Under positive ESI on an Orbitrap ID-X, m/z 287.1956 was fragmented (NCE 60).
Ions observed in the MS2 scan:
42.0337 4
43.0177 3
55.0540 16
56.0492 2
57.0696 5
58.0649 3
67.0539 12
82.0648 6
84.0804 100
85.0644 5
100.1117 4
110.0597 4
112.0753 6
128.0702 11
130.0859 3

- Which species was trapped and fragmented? [M+H]+
- Formula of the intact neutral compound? C14H26N2O4
- Structural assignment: CCC(CC)(CNC(=O)N1CCC(C)(C(=O)O)C1)OC
- Assigned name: 1-[(2-ethyl-2-methoxybutyl)carbamoyl]-3-methylpyrrolidine-3-carboxylic acid
